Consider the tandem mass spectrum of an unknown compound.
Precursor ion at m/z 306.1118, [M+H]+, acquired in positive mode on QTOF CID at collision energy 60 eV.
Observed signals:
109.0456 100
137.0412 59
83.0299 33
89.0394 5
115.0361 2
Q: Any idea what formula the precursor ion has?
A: C14H16F4NO2+
Q: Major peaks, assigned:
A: 109.0456 C4H7F2O+, 89.0394 C4H6FO+
Q: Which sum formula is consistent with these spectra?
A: C14H15F4NO2
Q: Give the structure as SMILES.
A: C(=O)(c1cc(C)ccc1F)N1CCC(O)(C(F)(F)F)CC1
